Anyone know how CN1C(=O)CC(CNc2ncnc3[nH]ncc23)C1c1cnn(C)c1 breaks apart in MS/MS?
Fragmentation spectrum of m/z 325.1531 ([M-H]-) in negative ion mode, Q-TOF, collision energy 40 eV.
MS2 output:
<data>
<pt mz="92.0260" RelativeIntensity="56"/>
<pt mz="107.0375" RelativeIntensity="44"/>
<pt mz="117.0215" RelativeIntensity="54"/>
<pt mz="118.0272" RelativeIntensity="52"/>
<pt mz="132.0298" RelativeIntensity="109"/>
<pt mz="133.0396" RelativeIntensity="501"/>
<pt mz="134.0468" RelativeIntensity="999"/>
<pt mz="146.0471" RelativeIntensity="107"/>
<pt mz="148.0602" RelativeIntensity="48"/>
<pt mz="325.1530" RelativeIntensity="600"/>
</data>
CCS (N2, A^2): 174.6
